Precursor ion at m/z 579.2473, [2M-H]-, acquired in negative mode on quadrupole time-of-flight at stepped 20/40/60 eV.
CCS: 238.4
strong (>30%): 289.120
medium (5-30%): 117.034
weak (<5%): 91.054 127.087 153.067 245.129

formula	C15H18N2O4
smiles	CC1(C)C(=O)NCCN1C(=O)Cc1cccc(C(=O)O)c1
